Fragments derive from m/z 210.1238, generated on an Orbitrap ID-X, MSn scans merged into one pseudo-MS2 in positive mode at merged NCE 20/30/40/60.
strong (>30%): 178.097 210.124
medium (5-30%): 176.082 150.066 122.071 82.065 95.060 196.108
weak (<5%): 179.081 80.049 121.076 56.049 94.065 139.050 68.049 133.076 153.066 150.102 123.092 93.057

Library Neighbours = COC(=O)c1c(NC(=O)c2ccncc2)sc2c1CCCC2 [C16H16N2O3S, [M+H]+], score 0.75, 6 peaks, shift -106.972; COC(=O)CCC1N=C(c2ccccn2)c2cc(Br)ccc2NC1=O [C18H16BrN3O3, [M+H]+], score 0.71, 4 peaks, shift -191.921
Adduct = [M+H]+
Candidate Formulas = C10H15N3O2 (+0.5 ppm), C5H16ClN7 (+4.6 ppm)
Formula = C10H15N3O2
Groups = ester; methoxy; secondary amine; piperidine; imidazole
Smiles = COC(=O)c1cnc(C2CCNCC2)[nH]1
Name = methyl 2-(piperidin-4-yl)-1H-imidazole-4-carboxylate
